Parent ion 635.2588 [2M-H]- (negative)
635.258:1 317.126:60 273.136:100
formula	C15H18N4O4
precursor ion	C30H35N8O8-
smiles	CC(C)(C)C(C(=O)O)C(=O)NCc1nc(-c2ccncc2)no1
name	3,3-dimethyl-2-({[3-(pyridin-4-yl)-1,2,4-oxadiazol-5-yl]methyl}carbamoyl)butanoic acid
instrument	Bruker timsTOF Pro 2
collision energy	20 eV
ccs	247.5
